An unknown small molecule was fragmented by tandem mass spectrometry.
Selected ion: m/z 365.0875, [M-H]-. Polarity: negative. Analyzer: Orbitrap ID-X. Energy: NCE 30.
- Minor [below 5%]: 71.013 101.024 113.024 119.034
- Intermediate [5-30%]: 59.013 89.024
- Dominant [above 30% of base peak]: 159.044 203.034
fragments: 203.034 C11H7O4-; 159.044 C10H7O2-; 101.024 C4H5O3-; 89.024 C3H5O3-; 59.013 C2H3O2-
neutral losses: C6H10O5 (an anhydrohexose) to 203.034
formula: C17H18O9
rdbe: 9
smiles: O=C(O)C=Cc1cc2ccoc2cc1OC1OC(CO)C(O)C(O)C1O
name: Psoralenoside
